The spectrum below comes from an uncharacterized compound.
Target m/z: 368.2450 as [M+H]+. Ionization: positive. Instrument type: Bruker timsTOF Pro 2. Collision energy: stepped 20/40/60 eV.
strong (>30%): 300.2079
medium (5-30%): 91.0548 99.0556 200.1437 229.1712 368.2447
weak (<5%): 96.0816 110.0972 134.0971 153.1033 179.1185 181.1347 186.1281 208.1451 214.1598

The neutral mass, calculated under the [M+H]+ assumption, is 368.2450 - 1.0073 = 367.2377 Da.
Mass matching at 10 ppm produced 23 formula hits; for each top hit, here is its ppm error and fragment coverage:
C13H31ClFN9 +0.6 ppm, 76%
C21H29N5O +1.4 ppm, 100%
C13H33N7O3S +3.2 ppm, 68%
C16H29F4N5 +4.9 ppm, 65%
C14H34N5O4P +7.8 ppm, 74%
Anyone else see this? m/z 181.1347 fits C10H17N2O+ from C21H29N5O but nothing from C13H31ClFN9.
Formula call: C21H29N5O | +1.4 ppm | RDBE 10
So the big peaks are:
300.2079 C18H26N3O+, loss of C3H4N2
229.1712 C15H21N2+, loss of C6H9N3O
200.1437 C14H18N+, loss of C7H12N4O
99.0556 C4H7N2O+, loss of C17H23N3
91.0548 C7H7+, loss of C14H23N5O; benzyl/tropylium
Give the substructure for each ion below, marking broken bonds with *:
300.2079 *CCNC(=O)N1CCC2(CCCN(Cc3ccccc3)C2)C1
229.1712 *N1CCC2(CCCN(Cc3ccccc3)C2)C1
91.0548 *Cc1ccccc1
The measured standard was 7-benzyl-N-[2-(1H-imidazol-1-yl)ethyl]-2,7-diazaspiro[4.5]decane-2-carboxamide (C21H29N5O), SMILES c1ccccc1CN1CCCC2(CCN(C(=O)NCCn3ccnc3)C2)C1.
